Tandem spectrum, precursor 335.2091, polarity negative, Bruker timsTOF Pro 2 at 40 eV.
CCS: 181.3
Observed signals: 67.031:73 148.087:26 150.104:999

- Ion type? [M-H]-
- Which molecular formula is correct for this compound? C17H28N4O3
- Annotated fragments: 150.104 C8H12N3-; 67.031 C3H3N2-
- Name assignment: N-{[4-(methoxymethyl)oxan-4-yl]methyl}-2-(1H-pyrazol-3-yl)piperidine-1-carboxamide
- Compound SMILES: n1[nH]ccc1C1CCCCN1C(=O)NCC1(COC)CCOCC1
